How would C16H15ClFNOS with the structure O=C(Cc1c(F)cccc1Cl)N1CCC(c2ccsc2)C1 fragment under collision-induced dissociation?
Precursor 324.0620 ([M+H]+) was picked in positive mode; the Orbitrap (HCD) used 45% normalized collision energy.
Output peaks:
44.049 12
56.049 4
58.995 4
70.065 4
97.010 6
103.054 5
111.026 3
135.026 4
137.042 41
143.006 100
154.068 78
324.063 4
